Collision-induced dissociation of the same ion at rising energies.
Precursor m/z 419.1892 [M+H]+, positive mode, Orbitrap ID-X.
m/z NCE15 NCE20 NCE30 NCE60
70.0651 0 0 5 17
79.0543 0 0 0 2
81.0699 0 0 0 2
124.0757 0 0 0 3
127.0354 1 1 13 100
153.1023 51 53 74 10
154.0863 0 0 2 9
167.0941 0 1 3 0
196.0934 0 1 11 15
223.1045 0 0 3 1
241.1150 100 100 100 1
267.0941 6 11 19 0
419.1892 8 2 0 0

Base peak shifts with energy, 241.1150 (C12H15F2N2O+) first, then 127.0354 (C7H5F2+) at the top of the ramp.
{"formula": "C21H24F2N4O3", "smiles": "C1(=O)C(NC(=O)NCc2noc3c2CCCC3)CCCN1Cc1ccc(F)cc1F"}
